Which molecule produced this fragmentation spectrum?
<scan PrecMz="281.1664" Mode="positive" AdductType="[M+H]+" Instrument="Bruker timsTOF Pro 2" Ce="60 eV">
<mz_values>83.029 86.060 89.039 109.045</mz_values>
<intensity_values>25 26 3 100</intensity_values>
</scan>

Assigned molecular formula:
C15H21FN2O2
Structure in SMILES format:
CC(CCc1cccc(F)c1)N1CCOC(C(N)=O)C1
Compound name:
4-[4-(3-fluorophenyl)butan-2-yl]morpholine-2-carboxamide
